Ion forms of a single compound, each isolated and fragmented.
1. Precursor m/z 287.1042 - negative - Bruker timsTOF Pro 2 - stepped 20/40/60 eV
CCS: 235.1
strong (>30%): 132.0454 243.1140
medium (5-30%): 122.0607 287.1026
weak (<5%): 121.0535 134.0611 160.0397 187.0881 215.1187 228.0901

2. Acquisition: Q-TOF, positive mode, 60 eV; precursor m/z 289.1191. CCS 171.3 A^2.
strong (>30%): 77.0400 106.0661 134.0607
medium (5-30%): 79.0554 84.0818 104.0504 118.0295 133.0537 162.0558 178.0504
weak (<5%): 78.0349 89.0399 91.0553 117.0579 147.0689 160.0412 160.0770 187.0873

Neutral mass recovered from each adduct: 288.1115 from 287.1042 as [M-H]-, 288.1118 from 289.1191 as [M+H]+.
FORMULA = C15H16N2O4
FRAGMENTS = from the [M+H]+ precursor, 134.0607 C8H8NO+; 106.0661 C7H8N+; 104.0504 C7H6N+; 79.0554 C6H7+; 77.0400 C6H5+
SMILES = Cc1ccc2oc(C(=O)N3CCCCC3C(=O)O)cc2n1
